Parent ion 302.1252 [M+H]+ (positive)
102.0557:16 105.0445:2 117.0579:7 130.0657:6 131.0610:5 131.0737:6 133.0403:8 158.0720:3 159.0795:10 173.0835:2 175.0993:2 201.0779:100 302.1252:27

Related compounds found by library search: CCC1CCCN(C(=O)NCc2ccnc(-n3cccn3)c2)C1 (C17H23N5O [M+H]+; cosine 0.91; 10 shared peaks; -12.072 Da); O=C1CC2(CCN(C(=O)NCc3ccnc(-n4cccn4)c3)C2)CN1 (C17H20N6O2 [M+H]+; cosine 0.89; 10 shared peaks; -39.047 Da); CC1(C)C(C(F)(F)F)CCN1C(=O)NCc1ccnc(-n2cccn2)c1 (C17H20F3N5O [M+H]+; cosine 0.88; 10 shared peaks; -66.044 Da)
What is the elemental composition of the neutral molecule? C14H15N5O3
Assign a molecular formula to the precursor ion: C14H16N5O3+
What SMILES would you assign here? O=C(O)C1CN(C(=O)NCc2ccnc(-n3cccn3)c2)C1
Which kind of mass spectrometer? Bruker timsTOF Pro 2
Energy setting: 20/40/60 eV combined
Collision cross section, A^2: 167.0
